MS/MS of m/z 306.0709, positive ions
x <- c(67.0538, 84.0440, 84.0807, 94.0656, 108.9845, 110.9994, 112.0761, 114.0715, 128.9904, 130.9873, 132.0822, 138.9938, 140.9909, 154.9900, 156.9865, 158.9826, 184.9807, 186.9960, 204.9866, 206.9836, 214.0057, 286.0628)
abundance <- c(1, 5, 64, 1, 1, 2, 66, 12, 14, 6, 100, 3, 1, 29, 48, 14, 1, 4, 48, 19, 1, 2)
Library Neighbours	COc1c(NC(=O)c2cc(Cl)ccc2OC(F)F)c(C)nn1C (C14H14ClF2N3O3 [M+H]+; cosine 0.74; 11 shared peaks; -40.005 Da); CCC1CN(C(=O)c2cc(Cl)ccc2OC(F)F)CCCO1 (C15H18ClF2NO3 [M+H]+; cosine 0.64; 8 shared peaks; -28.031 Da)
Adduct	[M+H]+
Candidate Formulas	C13H14ClF2NO3 (+2.0 ppm), C16H13ClFNO2 (+5.7 ppm), C6H11ClF3N7O2 (+7.0 ppm); 58 CHNOPSFCl formulas within 10 ppm
Formula	C13H14ClF2NO3
Smiles	O=C(c1cc(Cl)ccc1OC(F)F)N1CCC(O)CC1
Instrument	Bruker timsTOF Pro 2
Collision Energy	40 eV
Ccs	161.7
